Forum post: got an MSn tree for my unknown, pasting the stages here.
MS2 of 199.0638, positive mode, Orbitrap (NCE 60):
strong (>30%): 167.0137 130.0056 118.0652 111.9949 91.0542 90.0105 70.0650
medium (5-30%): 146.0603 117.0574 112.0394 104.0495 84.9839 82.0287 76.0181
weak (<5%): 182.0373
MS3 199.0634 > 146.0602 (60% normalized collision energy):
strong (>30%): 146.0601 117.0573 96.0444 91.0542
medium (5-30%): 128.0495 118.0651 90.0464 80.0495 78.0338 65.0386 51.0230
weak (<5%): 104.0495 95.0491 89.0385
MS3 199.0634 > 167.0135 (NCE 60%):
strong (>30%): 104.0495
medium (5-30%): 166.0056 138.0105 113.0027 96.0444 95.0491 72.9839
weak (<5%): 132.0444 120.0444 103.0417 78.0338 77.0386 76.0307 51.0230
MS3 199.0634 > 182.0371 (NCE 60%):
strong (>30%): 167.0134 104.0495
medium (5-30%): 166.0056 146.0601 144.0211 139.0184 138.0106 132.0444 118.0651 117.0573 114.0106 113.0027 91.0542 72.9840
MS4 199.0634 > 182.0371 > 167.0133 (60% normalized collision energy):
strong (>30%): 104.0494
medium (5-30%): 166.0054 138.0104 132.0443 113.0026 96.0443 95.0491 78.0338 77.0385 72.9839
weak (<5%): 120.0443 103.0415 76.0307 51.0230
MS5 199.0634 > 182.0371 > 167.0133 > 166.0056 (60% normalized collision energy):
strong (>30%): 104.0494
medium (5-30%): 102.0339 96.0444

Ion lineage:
C9H12ClN2O+ -(ClH4N)-> C9H8NO+
C9H12ClN2O+ -(CH6N)-> C8H6ClNO+
C9H12ClN2O+ -(H3N)-> C9H9ClNO+ -(CH3)-> C8H6ClNO+ -(H)-> C8H5ClNO+
Note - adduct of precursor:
[M+H]+
State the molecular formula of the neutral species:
C9H11ClN2O
Compound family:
Organooxygen compounds / Ethers
Any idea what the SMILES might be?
Clc1ccc(OCC2CCN2)cn1
Can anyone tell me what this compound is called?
Tebanicline
